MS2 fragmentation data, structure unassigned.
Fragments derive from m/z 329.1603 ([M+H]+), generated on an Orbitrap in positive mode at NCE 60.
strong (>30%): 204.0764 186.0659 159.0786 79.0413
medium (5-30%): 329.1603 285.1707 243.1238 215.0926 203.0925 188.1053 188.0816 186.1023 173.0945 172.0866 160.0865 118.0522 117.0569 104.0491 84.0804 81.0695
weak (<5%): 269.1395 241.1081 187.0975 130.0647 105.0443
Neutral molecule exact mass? 328.1535
Propose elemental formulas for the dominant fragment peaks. 186.0659 C10H8N3O+, 159.0786 C9H9N3+, 79.0413 C5H5N+
Molecular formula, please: C17H20N4O3
Best-matching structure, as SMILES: C(=O)(c1cc(-c2ccncc2)nn1C)N1CCCCC1CC(=O)O
